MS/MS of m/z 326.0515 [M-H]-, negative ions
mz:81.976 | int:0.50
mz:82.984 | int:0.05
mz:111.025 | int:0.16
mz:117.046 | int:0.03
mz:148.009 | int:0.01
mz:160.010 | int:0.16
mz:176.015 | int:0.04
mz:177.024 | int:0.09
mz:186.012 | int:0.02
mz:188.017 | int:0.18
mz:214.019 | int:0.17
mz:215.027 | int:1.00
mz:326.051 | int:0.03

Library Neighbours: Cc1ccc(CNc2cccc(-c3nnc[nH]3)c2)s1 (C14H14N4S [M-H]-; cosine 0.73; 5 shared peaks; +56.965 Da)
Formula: C15H10FN5OS
Precursor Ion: C15H9FN5OS-
Smiles: Fc1ccc(OCc2nn3c(-c4ccncc4)nnc3s2)cc1
Instrument: Bruker timsTOF Pro 2
Collision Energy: stepped 20/40/60 eV
Ccs: 171.7
